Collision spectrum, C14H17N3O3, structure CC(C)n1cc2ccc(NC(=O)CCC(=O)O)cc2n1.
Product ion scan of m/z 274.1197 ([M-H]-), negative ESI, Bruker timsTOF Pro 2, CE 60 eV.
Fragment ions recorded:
Intense (above 30% of base peak): [158.0360 [C8H4N3O-]]
Moderate (5-30%): [115.0299 [C7H3N2-] / 130.0411 [C7H4N3-] / 131.0490]
Faint (below 5%): [104.0506 / 160.0768]
Ion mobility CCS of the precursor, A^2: 175.8
